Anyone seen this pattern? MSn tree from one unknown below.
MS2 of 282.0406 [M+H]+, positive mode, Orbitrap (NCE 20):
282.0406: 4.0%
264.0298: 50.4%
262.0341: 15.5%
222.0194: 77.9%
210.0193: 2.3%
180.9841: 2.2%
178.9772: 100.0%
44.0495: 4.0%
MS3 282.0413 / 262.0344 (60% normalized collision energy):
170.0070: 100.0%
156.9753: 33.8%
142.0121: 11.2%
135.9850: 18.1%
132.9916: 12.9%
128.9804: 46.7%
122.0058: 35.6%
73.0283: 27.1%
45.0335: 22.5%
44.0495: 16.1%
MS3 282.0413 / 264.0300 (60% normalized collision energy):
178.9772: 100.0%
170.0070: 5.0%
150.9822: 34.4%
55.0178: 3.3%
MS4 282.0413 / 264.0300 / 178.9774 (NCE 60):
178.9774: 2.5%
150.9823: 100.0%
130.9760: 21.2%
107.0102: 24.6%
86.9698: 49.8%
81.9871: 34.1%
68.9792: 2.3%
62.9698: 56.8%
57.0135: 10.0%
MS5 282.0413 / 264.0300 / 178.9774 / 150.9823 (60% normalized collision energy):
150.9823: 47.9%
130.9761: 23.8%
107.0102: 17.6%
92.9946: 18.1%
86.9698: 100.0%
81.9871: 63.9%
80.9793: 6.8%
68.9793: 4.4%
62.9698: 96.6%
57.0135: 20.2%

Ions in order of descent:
C10H11F3NO3S+, minus FH gives C10H10F2NO3S+
C10H11F3NO3S+, minus H2O gives C10H9F3NO2S+, minus C4H7NO gives C6H2F3OS+, minus CO gives C5H2F3S+
formula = C10H10F3NO3S
smiles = c1cc(C(=O)N(C)CCC(=O)O)c(C(F)(F)F)s1
